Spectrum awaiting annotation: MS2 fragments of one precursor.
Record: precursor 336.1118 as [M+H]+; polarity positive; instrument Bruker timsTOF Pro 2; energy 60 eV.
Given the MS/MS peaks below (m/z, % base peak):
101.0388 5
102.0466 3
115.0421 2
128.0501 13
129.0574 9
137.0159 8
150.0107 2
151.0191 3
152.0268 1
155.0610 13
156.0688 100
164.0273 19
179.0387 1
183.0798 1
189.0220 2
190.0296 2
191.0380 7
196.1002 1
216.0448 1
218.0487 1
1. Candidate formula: C16H18ClN3O3
2. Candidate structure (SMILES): CC(=O)OC(C)(C)C(=O)NCc1c(Cl)cccc1-n1ccnc1
